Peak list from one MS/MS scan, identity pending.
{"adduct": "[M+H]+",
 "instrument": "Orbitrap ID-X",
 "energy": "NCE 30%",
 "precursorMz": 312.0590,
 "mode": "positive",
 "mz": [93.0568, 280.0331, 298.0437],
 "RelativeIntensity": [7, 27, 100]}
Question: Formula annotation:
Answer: C13H8F3N3O3
Question: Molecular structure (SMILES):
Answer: COC(=O)c1cnn2c(C(F)(F)F)cc(-c3ccco3)nc12
